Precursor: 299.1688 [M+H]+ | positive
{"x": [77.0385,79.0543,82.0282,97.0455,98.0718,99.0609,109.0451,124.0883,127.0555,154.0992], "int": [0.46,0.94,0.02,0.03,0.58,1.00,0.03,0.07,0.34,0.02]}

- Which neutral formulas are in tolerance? C14H20F2N4O (+3.4 ppm), C16H26O3S (+4.2 ppm), C8H23ClN8O2 (-5.8 ppm), C11H24F2N4OS (-7.9 ppm); 22 CHNOPSFCl formulas within 10 ppm
- Which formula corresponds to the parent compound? C14H20F2N4O
- Structural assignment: Cc1nc(C)n(C2CN(C(=O)C3CCCCC3(F)F)C2)n1
- Which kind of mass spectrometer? Bruker timsTOF Pro 2
- Energy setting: 60 eV
- CCS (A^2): 171.3
